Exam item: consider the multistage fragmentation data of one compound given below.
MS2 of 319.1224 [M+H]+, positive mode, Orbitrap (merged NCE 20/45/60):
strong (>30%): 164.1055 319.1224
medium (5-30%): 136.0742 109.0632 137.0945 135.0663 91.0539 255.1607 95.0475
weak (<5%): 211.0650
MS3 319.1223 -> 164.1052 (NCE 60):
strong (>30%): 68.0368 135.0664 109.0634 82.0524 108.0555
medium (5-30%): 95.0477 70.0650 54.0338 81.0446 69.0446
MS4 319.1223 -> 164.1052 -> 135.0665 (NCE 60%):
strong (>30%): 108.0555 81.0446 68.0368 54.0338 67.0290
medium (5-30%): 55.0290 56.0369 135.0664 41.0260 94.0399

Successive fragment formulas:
C15H19N4O2S+ -(C7H7O2S)-> C8H12N4+ -(C2H5)-> C6H7N4+
formula	C15H18N4O2S
smiles	O=S(=O)(Cc1ccccc1)Nc1cnc(N2CCCC2)nc1
